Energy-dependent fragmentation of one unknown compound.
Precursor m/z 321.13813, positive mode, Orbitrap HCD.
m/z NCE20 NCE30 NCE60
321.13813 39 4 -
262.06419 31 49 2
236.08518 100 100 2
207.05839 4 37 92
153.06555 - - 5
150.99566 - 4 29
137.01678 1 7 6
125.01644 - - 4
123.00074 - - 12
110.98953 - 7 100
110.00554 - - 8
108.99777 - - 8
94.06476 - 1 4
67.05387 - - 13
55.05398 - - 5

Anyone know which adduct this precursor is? [M+H]+
Which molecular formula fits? C15H20N4O2S
What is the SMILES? CC(C)NC(=O)N1CCCC(c2nnc(-c3cccs3)o2)C1
